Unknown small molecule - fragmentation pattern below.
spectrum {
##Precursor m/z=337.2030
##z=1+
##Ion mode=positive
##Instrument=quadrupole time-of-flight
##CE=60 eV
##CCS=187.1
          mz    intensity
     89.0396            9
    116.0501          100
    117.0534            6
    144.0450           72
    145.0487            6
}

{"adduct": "[M+H]+", "formula": "C20H24N4O", "smiles": "CC(C)c1nccn1C1CCCN(C(=O)c2ccc3cc[nH]c3c2)C1"}
